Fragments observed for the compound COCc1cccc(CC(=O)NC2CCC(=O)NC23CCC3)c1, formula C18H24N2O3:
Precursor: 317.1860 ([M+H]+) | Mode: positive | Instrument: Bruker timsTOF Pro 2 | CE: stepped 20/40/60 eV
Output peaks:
[productMz:285.161, height:100, assignment:C17H21N2O2+ | productMz:131.050, height:15, assignment:C9H7O+ | productMz:105.071, height:11, assignment:C8H9+ | productMz:138.092, height:11, assignment:C8H12NO+ | productMz:148.077, height:8, assignment:C9H10NO+ | productMz:136.077, height:5, assignment:C8H10NO+ | productMz:103.055, height:5, assignment:C8H7+ | productMz:317.187, height:4, assignment:C18H25N2O3+ | productMz:120.082, height:3, assignment:C8H10N+ | productMz:77.040, height:3, assignment:C6H5+ | productMz:82.066, height:2, assignment:C5H8N+ | productMz:240.139, height:2, assignment:C16H18NO+]
CCS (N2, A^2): 167.4
